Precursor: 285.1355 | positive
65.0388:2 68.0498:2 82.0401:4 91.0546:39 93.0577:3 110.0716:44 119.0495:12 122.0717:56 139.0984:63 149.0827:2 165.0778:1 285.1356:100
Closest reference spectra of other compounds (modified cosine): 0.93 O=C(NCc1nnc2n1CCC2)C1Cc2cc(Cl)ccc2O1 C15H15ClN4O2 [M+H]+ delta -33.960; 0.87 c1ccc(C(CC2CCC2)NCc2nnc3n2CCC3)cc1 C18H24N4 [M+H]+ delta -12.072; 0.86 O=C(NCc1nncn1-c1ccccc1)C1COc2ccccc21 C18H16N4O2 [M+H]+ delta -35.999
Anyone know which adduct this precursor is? [M+H]+
Elemental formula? C15H16N4O2
Q: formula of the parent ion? C15H17N4O2+
Formula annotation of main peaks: 139.0984 C6H11N4+; 122.0717 C6H8N3+; 119.0495 C8H7O+; 110.0716 C5H8N3+; 91.0546 C7H7+
Substructure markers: 91.0546 = benzyl/tropylium
Write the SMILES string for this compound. O=C(NCc1nnc2n1CCC2)C1Cc2ccccc2O1
What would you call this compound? N-({5H,6H,7H-pyrrolo[2,1-c][1,2,4]triazol-3-yl}methyl)-2,3-dihydro-1-benzofuran-2-carboxamide
MS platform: Bruker timsTOF Pro 2
CE: stepped 20/40/60 eV
Collision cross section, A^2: 167.3
